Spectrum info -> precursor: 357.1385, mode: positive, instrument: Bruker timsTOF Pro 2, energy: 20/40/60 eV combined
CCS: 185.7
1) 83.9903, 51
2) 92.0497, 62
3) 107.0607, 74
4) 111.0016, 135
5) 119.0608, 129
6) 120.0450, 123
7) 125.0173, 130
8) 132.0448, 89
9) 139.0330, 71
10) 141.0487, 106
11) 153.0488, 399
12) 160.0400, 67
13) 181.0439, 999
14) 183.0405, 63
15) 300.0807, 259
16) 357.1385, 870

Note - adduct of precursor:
[M+H]+
Neutral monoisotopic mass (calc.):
356.1307
Candidate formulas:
C18H20N4O2S (+1.5 ppm), C13H15F3N8O (-2.4 ppm), C13H26FN2O4PS (-6.4 ppm), C18H17FN4O3 (+7.7 ppm), C14H24Cl2F2N4 (-9.5 ppm); 84 CHNOPSFCl formulas within 10 ppm
Which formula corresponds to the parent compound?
C18H20N4O2S
Top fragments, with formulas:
300.0807 C15H14N3O2S+; 181.0439 C8H9N2OS+; 153.0488 C7H9N2S+; 125.0173 C5H5N2S+; 111.0016 C4H3N2S+
Anyone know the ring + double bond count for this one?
11
Any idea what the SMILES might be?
O=C(CSc1nccn1C1CC1)Nc1cccc(C(=O)NC2CC2)c1
